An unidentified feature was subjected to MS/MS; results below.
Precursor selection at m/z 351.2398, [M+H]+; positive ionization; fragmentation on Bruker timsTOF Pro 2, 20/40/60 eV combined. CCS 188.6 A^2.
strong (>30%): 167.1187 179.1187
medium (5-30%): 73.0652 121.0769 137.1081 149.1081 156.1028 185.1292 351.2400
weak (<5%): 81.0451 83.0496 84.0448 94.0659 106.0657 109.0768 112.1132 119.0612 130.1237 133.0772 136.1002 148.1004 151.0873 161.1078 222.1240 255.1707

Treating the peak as [M+H]+ leaves a neutral of 351.2398 - 1.0073 = 350.2325 Da.
Got 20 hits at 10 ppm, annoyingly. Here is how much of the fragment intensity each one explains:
C18H30N4O3 +2.1 ppm, 100%
C12H31N8O2P +5.0 ppm, 71%
C23H30N2O -9.4 ppm, 89%
C14H26N10O +9.8 ppm, 90%
Second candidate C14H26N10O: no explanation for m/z 156.1028. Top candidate C18H30N4O3: C8H14NO2+.
Preferred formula C18H30N4O3 -- +2.1 ppm, RDBE 6, strongest fragment support.
Sub-formulas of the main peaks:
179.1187 C10H15N2O+, loss of C8H16N2O2
167.1187 C9H15N2O+, loss of C9H16N2O2
156.1028 C8H14NO2+, loss of C10H17N3O
149.1081 C9H13N2+, loss of C9H18N2O3
137.1081 C8H13N2+, loss of C10H18N2O3
121.0769 C7H9N2+, loss of C11H22N2O3
73.0652 C4H9O+, loss of C14H22N4O2
The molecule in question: N-{[(2R,3S)-2-(1-ethyl-1H-pyrazol-5-yl)oxolan-3-yl]methyl}-2,2,6-trimethylmorpholine-4-carboxamide (C18H30N4O3), SMILES CCn1nccc1C1OCCC1CNC(=O)N1CC(C)OC(C)(C)C1.
